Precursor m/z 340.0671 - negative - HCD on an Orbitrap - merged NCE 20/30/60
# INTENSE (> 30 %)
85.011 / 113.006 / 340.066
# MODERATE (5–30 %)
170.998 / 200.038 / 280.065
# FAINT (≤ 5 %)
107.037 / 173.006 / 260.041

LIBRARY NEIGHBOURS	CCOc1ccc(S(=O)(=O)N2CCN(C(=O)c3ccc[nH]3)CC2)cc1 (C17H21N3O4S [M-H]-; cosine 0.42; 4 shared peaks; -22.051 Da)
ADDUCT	[M-H]-
CANDIDATE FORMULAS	C8H14ClF2N9S (-1.7 ppm), C15H19NO4S2 (-3.4 ppm), C10H14ClF6N3O (+4.2 ppm); 45 CHNOPSFCl formulas within 5 ppm
FORMULA	C15H19NO4S2
FRAGMENTS	200.038 C8H10NO3S-, 170.998 C6H5NO3S-, 113.006 C5H5OS-, 85.011 C4H5S-
SMILES	C(CSCc1ccco1)NS(=O)(=O)c1ccc(OCC)cc1
NAME	4-Ethoxy-N-[2-(furan-2-ylmethylsulfanyl)-ethyl]-benzenesulfonamide
